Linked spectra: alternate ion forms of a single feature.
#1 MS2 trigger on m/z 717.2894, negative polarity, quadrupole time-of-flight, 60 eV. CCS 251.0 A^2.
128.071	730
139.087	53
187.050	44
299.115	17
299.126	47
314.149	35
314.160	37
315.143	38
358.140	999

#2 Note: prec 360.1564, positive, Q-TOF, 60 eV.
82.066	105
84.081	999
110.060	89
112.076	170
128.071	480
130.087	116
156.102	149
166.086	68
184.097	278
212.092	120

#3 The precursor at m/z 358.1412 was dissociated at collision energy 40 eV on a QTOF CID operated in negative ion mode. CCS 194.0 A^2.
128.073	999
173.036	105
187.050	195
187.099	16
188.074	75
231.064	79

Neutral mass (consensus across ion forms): 359.1483 from 717.2894 as [2M-H]-; 359.1491 from 360.1564 as [M+H]+; 359.1485 from 358.1412 as [M-H]-
{"formula": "C18H21N3O5", "fragments": "from the [2M-H]- precursor, 358.140 C18H20N3O5-; 314.149 C17H20N3O3-; 187.050 C10H7N2O2-; 128.071 C6H10NO2-", "smiles": "COc1ccc(-c2noc(CCC(=O)N3CCC(C)(C(=O)O)C3)n2)cc1"}
